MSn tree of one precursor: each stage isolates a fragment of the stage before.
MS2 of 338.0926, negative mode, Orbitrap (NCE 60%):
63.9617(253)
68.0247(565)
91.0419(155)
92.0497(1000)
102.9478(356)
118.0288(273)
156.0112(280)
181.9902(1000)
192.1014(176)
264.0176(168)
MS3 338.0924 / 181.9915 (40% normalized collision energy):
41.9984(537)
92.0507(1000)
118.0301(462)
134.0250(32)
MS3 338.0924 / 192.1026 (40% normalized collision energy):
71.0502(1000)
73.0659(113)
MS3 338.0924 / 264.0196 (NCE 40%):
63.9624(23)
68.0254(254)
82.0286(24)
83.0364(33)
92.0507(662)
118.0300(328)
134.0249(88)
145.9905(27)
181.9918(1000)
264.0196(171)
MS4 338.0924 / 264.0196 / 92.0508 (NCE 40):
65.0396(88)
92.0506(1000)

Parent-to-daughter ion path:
C13H16N5O4S-, minus C6H12N4O gives C7H4NO3S-
C13H16N5O4S-, minus C2H2N4O2S gives C11H14NO2-
C13H16N5O4S-, minus C4H10O gives C9H6N5O3S-, minus C3N4O3S gives C6H6N-
Adduct	[M-H]-
Formula	C13H17N5O4S
Smiles	CCCCOC(=O)Nc1ccc(S(=O)(=O)Nn2cnnc2)cc1
